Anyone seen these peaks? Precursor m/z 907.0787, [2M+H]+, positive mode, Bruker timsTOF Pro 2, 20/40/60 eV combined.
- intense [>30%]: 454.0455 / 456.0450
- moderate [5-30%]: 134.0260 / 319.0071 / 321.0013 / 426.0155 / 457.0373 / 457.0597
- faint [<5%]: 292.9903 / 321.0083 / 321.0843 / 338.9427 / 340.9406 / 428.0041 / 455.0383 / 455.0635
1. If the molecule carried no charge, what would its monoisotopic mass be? 453.0358
2. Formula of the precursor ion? C36H41Br2N6O8S2+
3. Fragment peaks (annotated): 134.0260 C4H8NO2S+
4. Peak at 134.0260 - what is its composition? C4H8NO2S+
5. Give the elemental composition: C18H20BrN3O4S
6. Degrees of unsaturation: 10
7. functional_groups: amide, sulfonamide, benzene ring, pyridine, pyrrolidine, aryl bromide
8. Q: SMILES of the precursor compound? CCOc1ccc(NC(=O)c2cncc(Br)c2)cc1S(=O)(=O)N1CCCC1
